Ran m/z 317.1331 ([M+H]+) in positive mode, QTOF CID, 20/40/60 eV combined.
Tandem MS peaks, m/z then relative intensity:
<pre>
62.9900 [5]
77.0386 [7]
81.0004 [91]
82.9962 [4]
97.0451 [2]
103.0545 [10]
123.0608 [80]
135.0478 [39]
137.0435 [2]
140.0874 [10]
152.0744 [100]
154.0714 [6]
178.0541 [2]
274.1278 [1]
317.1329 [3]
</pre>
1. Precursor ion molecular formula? C14H22FN2O3S+
2. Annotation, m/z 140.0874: C8H11FN+
3. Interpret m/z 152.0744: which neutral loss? C9H8FNO
4. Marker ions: 77.0386 = phenyl
5. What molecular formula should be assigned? C14H21FN2O3S
6. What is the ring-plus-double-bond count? 5
7. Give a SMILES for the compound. Cc1ccc(CNC(=O)NC(C)CCS(C)(=O)=O)cc1F
8. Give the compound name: 1-[(3-fluoro-4-methylphenyl)methyl]-3-(4-methanesulfonylbutan-2-yl)urea
